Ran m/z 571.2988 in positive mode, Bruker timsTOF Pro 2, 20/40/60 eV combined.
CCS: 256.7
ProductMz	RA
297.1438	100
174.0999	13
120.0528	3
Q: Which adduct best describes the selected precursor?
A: [2M+Na]+
Q: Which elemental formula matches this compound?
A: C13H18N6O
Q: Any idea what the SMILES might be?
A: Cn1ccc(NC(=O)Nc2cc(C3CCCC3)[nH]n2)n1
Q: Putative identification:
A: 1-(5-cyclopentyl-1H-pyrazol-3-yl)-3-(1-methyl-1H-pyrazol-3-yl)urea
